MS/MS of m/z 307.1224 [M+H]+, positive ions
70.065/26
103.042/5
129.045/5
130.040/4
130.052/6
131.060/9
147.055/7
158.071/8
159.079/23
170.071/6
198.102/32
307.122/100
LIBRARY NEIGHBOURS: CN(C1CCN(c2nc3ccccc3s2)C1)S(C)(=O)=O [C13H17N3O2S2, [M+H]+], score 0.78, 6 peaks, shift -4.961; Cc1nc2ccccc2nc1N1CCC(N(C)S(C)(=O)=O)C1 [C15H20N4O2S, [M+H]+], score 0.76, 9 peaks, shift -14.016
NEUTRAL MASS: 306.1150
CANDIDATE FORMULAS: C14H18N4O2S (+0.3 ppm), C14H15F5N2 (-1.4 ppm), C9H21F2N2O5P (-1.6 ppm), C11H19FN4O3S (-3.5 ppm), C9H18F4N4OS (+4.5 ppm); 21 CHNOPSFCl formulas within 5 ppm
FORMULA: C14H18N4O2S
FRAGMENTS: 198.102 C12H12N3+, 159.079 C9H9N3+, 70.065 C4H8N+
SMILES: N(C)(C1CCN(c2cnc3ccccc3n2)C1)S(C)(=O)=O
NAME: N-methyl-N-[1-(quinoxalin-2-yl)pyrrolidin-3-yl]methanesulfonamide
INSTRUMENT: Orbitrap ID-X, MSn scans merged into one pseudo-MS2
COLLISION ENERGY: NCE 20/40/45/60 merged
